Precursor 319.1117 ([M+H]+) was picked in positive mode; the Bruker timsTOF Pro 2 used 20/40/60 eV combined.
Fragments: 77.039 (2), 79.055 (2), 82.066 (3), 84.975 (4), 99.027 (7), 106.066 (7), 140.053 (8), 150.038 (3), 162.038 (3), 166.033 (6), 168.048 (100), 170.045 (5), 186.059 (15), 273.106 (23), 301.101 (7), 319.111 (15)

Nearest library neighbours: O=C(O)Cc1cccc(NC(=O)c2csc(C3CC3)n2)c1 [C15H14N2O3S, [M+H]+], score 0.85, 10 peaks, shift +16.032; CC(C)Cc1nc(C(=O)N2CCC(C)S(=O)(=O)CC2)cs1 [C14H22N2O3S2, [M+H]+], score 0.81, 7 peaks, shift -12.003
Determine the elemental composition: C16H18N2O3S
Looking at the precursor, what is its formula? C16H19N2O3S+
Assigned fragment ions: 301.101 C16H17N2O2S+, 273.106 C15H17N2OS+, 168.048 C8H10NOS+, 166.033 C8H8NOS+, 140.053 C7H10NS+, 106.066 C7H8N+
Neutral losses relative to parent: H2O (water) to 301.101, CH2O2 (formic acid (or H2O + CO)) to 273.106
Which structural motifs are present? carboxylic acid; amide; benzene ring; thiazole
Propose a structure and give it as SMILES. CC(C)Cc1nc(C(=O)Nc2cccc(CC(=O)O)c2)cs1
